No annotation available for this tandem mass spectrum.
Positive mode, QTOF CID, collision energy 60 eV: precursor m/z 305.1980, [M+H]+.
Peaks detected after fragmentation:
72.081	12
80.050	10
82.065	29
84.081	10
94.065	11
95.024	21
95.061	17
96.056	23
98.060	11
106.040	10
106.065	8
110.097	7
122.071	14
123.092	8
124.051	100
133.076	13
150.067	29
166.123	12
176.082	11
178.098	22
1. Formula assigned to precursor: C16H25N4O2+
2. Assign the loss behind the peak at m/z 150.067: C9H17NO
3. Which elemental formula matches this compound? C16H24N4O2
4. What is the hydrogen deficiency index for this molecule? 7
5. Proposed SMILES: c1ncc(N2CCC(C(=O)N3CCCC3)CC2)nc1OCC
